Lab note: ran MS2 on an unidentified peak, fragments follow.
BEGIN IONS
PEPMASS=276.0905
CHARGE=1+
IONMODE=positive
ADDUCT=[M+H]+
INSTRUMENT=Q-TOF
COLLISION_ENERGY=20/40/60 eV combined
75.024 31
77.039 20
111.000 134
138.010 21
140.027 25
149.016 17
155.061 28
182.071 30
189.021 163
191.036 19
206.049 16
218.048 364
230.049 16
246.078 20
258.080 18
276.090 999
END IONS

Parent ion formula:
C14H15ClN3O+
Interpreted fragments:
218.048 C11H9ClN3+, 189.021 C10H6ClN2+, 111.000 C6H4Cl+
What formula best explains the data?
C14H14ClN3O
SMILES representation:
OCC1CN(c2ccc(-c3ccccc3Cl)nn2)C1
Name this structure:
{1-[6-(2-chlorophenyl)pyridazin-3-yl]azetidin-3-yl}methanol
